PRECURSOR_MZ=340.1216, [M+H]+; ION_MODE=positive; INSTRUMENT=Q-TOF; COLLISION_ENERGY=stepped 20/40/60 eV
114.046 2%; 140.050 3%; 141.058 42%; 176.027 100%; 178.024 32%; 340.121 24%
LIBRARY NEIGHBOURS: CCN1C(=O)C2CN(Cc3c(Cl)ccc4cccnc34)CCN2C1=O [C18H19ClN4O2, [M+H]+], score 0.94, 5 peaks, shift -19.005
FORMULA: C19H18ClN3O
FRAGMENTS: 176.027 C10H7ClN+, 141.058 C10H7N+
RDBE: 12
GROUPS: amide; secondary amine; benzene ring; pyridine; aryl chloride
SMILES: NC(=O)c1cccc(CCNCc2ccc(Cl)c3cccnc23)c1
NAME: 3-(2-{[(5-chloroquinolin-8-yl)methyl]amino}ethyl)benzamide
